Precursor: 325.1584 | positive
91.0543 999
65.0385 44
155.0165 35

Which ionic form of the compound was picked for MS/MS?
[M+H]+
Formulas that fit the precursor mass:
C16H24N2O3S (+1.1 ppm), C16H22ClFN4 (-1.8 ppm), C19H20F4 (+3.1 ppm), C13H23ClF2N4O (-5.3 ppm), C12H24N2O8 (-6.6 ppm); 39 CHNOPSFCl formulas within 10 ppm
Give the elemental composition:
C16H24N2O3S
What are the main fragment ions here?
155.0165 C7H7O2S+, 91.0543 C7H7+, 65.0385 C5H5+
Which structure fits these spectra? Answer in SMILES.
Cc1ccc(S(=O)(=O)NCCC(=O)NC2CCCCC2)cc1
Which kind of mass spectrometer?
Bruker timsTOF Pro 2
Energy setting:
60 eV
Collision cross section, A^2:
181.6
